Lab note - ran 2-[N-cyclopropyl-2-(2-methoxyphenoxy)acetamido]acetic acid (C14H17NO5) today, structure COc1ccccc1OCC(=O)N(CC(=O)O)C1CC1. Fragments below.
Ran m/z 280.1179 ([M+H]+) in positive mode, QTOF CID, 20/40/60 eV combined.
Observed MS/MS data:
77.0393 131 [C6H5+]
100.0762 52 [C5H10NO+]
109.0655 54 [C7H9O+]
121.0293 462 [C7H5O2+]
122.0372 999 [C7H6O2+]
128.0715 269 [C6H10NO2+]
137.0606 793 [C8H9O2+]
280.1187 81 [C14H18NO5+]
